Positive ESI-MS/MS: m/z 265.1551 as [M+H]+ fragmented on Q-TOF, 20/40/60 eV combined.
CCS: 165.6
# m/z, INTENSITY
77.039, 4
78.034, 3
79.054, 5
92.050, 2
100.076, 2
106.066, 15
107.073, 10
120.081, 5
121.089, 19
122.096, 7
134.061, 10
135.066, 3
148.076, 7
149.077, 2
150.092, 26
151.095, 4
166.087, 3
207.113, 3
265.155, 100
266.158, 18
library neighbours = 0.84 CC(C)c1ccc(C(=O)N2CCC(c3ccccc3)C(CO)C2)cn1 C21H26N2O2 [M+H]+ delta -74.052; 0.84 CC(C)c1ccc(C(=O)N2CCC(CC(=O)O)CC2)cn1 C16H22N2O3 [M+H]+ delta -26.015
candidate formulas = C14H20N2O3 (+1.6 ppm), C12H22F2N2S (+2.5 ppm), C13H25ClO3 (-5.3 ppm); 12 CHNOPSFCl formulas within 10 ppm
formula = C14H20N2O3
precursor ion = C14H21N2O3+
groups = amide; alcohol; pyridine; pyrrolidine
smiles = CC(C)c1ccc(C(=O)N2CC(O)CC2CO)cn1
